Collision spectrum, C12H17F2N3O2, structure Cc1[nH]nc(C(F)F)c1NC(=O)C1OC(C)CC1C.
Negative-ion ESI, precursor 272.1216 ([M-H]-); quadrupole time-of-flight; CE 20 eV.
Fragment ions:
less abundant (5–30 %): m/z 139.0759 252.1155 [C12H15FN3O2-]
abundant (> 30 %): m/z 232.1091 [C12H14N3O2-]
CCS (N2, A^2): 159.2
